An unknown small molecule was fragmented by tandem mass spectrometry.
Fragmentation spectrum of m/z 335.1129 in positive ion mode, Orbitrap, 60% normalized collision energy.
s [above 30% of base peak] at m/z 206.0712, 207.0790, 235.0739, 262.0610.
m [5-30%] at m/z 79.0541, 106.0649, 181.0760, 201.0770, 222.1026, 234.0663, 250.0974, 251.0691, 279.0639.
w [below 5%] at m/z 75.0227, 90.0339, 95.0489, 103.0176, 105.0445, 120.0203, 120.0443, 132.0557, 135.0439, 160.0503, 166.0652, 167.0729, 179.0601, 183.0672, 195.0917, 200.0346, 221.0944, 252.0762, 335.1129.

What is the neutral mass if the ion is [M+H]+? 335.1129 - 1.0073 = 334.1056 Da.
Candidates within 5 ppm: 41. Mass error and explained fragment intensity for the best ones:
C12H15N8O2P +0.2 ppm, 98%
C13H15ClN8O -0.3 ppm, 86%
C10H18N6O5S -0.9 ppm, 95%
C11H11FN10O2 +1.7 ppm, 98%
C18H14N4O3 -2.9 ppm, 100%
Consensus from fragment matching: C18H14N4O3 (-2.9 ppm error, RDBE 14).
Key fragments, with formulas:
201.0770 C10H9N4O+, loss of C8H6O2
135.0439 C8H7O2+, loss of C10H8N4O
103.0176 C7H3O+, loss of C11H12N4O2
95.0489 C6H7O+, loss of C12H8N4O2
79.0541 C6H7+, loss of C12H8N4O3
Each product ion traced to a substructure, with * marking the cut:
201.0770 *Oc1nc2ccccc2n2c(C)nnc12
135.0439 *c1ccc(C(=O)OC)cc1
103.0176 *C(=O)c1ccc(*)cc1
95.0489 *Oc1ccc(*)cc1
Structure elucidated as COC(=O)c1ccc(Oc2nc3ccccc3n3c(C)nnc23)cc1; its formula is C18H14N4O3.
